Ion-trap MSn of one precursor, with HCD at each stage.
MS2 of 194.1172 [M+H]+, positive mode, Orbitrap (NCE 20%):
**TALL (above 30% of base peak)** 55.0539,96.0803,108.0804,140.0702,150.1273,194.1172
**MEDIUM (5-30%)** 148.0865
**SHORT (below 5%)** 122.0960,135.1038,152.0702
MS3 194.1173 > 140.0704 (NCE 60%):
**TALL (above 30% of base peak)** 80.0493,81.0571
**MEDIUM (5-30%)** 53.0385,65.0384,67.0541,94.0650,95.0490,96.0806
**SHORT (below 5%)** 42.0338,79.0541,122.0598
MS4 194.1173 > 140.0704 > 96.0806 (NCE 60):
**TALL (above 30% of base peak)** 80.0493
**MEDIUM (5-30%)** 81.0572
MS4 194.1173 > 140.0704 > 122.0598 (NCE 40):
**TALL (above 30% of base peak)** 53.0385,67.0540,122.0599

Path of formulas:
C11H16NO2+ -(C4H6)-> C7H10NO2+ -(CO2)-> C6H10N+
C11H16NO2+ -(C4H6)-> C7H10NO2+ -(H2O)-> C7H8NO+
Which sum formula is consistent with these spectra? C11H15NO2. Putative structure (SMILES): Cc1cc(C(=O)O)c(C)n1CC1CC1. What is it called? 1-(cyclopropylmethyl)-2,5-dimethyl-1H-pyrrole-3-carboxylic acid.
